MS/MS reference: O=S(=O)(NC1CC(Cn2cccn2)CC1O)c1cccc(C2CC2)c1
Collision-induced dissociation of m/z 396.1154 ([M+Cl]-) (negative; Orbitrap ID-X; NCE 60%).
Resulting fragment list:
63.9623|5%
67.0298|19%
79.9809|4%
132.0817|28%
181.0331|21%
196.0440|100%
